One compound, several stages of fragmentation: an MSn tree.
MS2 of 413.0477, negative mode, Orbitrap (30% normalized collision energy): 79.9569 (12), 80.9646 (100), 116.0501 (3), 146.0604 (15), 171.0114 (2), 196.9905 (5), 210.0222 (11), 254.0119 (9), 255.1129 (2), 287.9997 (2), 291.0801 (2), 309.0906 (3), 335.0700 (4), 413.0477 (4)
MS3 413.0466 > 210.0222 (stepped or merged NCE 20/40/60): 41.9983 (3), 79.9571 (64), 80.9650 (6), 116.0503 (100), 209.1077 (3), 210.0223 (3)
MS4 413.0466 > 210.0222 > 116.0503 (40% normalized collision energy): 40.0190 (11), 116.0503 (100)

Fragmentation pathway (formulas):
C16H17N2O7S2- -(C7H9NO4S)-> C9H8NO3S- -(CH2O3S)-> C8H6N-
{"adduct": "[M-H]-", "formula": "C16H18N2O7S2", "smiles": "CC1(C)SC2C(NC(=O)C(c3ccccc3)S(=O)(=O)O)C(=O)N2C1C(=O)O", "name": "Sulbenicillin"}
